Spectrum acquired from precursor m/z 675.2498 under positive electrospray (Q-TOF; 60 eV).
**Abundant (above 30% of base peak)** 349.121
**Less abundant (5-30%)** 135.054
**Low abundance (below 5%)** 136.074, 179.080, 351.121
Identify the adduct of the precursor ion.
[2M+Na]+
Give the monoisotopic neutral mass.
326.1300
Formula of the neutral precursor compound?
C15H22N2O4S
Precursor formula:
C30H44N4NaO8S2+
RDBE:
6
Does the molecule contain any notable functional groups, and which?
amide, methoxy, sulfonamide, benzene ring, pyrrolidine
What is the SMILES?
CCc1ccccc1S(=O)(=O)N1CCCC1(COC)C(N)=O
